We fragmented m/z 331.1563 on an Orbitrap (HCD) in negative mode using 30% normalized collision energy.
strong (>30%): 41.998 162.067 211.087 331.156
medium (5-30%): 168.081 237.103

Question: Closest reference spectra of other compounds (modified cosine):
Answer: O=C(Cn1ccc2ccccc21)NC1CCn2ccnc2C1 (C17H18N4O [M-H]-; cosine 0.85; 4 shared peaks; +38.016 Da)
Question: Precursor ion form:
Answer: [M-H]-
Question: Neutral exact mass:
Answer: 332.1637
Question: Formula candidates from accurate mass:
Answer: C16H25FO6 (+0.2 ppm), C20H20N4O (-0.4 ppm), C17H21FN4O2 (-3.8 ppm), C9H22F2N6O5 (+4.8 ppm); 23 CHNOPSFCl formulas within 5 ppm
Question: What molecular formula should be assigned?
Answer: C20H20N4O
Question: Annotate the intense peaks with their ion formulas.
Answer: 211.087 C13H11N2O-; 162.067 C8H8N3O-; 41.998 CNO-
Question: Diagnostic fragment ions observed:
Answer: 41.998 = cyanate
Question: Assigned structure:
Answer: O=C(NC1CCc2nc[nH]c2C1)c1cc(C2CC2)nc2ccccc12
